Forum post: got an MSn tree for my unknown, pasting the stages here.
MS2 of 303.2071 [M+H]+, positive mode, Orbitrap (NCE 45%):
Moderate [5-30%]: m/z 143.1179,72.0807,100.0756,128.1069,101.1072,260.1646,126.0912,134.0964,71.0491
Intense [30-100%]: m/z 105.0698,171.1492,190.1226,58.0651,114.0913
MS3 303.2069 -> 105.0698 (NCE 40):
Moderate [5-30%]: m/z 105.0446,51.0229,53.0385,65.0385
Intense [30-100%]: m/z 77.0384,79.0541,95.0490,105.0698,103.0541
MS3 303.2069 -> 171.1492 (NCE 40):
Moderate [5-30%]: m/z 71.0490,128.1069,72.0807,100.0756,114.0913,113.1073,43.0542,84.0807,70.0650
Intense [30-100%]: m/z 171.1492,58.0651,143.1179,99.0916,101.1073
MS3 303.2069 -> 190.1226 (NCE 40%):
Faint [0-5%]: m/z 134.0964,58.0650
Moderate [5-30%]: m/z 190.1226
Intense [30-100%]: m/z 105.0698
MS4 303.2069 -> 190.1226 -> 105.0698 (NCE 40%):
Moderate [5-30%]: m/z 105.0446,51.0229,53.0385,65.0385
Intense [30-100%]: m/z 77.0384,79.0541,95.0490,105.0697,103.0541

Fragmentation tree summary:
C18H27N2O2+ -(C10H18N2O2)-> C8H9+
C18H27N2O2+ -(C9H8O)-> C9H19N2O+
C18H27N2O2+ -(C6H11NO)-> C12H16NO+ -(C4H7NO)-> C8H9+
{"formula": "C18H26N2O2", "smiles": "Cc1cccc(CC(=O)N2CCCN(C3CCOC3)CC2)c1"}
